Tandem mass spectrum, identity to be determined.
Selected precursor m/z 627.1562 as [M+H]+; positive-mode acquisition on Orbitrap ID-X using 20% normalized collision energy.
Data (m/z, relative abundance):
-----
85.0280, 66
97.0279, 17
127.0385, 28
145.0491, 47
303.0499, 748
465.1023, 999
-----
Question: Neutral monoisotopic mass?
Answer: 626.1483
Question: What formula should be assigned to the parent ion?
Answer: C27H31O17+
Question: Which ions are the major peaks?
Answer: 465.1023 C21H21O12+, 303.0499 C15H11O7+, 145.0491 C6H9O4+, 85.0280 C4H5O2+
Question: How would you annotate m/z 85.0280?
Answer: C4H5O2+
Question: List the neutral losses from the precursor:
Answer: C6H10O5 (an anhydrohexose) to 465.1023
Question: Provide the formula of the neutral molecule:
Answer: C27H30O17
Question: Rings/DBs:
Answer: 13
Question: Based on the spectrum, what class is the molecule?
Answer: Flavonoids
Question: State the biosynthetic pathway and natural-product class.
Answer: Shikimates and Phenylpropanoids > Flavonoids
Question: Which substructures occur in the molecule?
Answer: phenol, alcohol, glycoside, benzene ring
Question: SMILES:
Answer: O=c1c(OC2OC(CO)C(O)C(O)C2O)c(-c2ccc(O)cc2)oc2c(OC3OC(CO)C(O)C(O)C3O)c(O)cc(O)c12
Question: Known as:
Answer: Linocinamarin
